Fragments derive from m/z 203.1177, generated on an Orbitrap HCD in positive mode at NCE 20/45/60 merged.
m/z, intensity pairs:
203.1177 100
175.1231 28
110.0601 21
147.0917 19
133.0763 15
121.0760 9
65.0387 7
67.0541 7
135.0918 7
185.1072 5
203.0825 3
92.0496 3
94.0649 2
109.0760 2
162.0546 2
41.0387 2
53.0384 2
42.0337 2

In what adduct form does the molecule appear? [M+H-H2O]+
Suggest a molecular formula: C12H16N2O2
Formula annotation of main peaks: 175.1231 C11H15N2+, 147.0917 C9H11N2+, 135.0918 C8H11N2+, 133.0763 C8H9N2+, 121.0760 C7H9N2+, 110.0601 C6H8NO+, 67.0541 C5H7+, 65.0387 C5H5+
Characteristic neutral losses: CO (carbon monoxide) to 175.1231
Elucidated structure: C1CC(C(=O)O)CN(c2ccc(C)cn2)C1
Library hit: 1-(5-METHYLPYRIDIN-2-YL)PIPERIDINE-3-CARBOXYLIC ACID
